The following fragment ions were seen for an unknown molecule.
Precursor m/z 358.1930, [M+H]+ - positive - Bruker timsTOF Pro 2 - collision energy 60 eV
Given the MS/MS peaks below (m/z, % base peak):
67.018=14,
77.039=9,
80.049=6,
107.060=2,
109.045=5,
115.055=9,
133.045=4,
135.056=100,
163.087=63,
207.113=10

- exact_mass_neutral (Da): 357.1853
- Write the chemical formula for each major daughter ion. 207.113 C11H15N2O2+, 135.056 C7H7N2O+, 115.055 C9H7+, 77.039 C6H5+, 67.018 C4H3O+
- State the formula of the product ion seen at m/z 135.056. C7H7N2O+
- what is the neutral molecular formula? C20H24FN3O2
- Annotated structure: CCn1nc(C(=O)NC2(c3ccccc3F)CC2)c2c1C(C)OC(C)C2
